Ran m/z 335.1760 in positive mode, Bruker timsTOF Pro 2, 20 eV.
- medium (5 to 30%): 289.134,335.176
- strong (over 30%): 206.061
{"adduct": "[M+H]+", "formula": "C21H22N2O2", "fragments": "289.134 C19H17N2O+; 206.061 C14H8NO+", "neutral_losses": "C2H6O (ethanol) to 289.134", "smiles": "CCOC1CCN(C(=O)c2ccccc2-c2ccccc2C#N)CC1", "name": "2'-(4-ethoxypiperidine-1-carbonyl)-[1,1'-biphenyl]-2-carbonitrile"}
